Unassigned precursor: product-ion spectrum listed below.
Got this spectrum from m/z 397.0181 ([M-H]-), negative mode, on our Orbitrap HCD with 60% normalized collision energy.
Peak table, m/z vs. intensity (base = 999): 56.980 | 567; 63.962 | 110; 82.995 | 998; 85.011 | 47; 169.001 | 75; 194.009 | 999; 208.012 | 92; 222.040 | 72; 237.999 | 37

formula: C16H18N2O2S4
smiles: CCc1csc(-c2ccc(S(=O)(=O)NC(CC)c3cccs3)s2)n1
name: 5-(4-ETHYL-1,3-THIAZOL-2-YL)-N-[1-(THIOPHEN-2-YL)PROPYL]THIOPHENE-2-SULFONAMIDE
